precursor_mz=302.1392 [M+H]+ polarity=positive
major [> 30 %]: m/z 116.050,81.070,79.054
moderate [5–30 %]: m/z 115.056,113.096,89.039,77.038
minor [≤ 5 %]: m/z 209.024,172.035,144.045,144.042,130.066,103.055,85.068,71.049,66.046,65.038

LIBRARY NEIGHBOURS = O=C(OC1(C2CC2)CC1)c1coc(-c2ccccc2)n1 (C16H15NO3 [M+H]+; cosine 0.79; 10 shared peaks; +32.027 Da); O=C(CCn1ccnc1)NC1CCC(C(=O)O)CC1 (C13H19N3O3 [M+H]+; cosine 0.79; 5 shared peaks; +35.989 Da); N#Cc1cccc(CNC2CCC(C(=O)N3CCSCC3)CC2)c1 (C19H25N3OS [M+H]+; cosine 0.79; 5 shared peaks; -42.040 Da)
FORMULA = C17H19NO4
PRECURSOR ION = C17H20NO4+
SMILES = COC1CCCCC1OC(=O)c1coc(-c2ccccc2)n1
INSTRUMENT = Bruker timsTOF Pro 2
COLLISION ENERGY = 60 eV
CCS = 163.5
